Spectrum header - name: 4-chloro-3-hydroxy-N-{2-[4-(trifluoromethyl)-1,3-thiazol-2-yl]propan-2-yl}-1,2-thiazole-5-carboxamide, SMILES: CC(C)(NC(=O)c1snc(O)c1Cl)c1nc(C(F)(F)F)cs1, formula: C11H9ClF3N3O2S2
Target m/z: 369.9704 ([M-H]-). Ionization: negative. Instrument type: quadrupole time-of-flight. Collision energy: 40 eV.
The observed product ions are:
104.9451 = 100 "C2ClNS-"
369.9730 = 72 "C11H8ClF3N3O2S2-"
132.9389 = 69
90.9418 = 38
216.9845 = 13 "C7H6ClN2O2S-"
176.9522 = 5 "C4H2ClN2O2S-"
151.9783 = 5 "C4HF3NS-"
139.9680 = 4
211.0150 = 4
192.0117 = 4
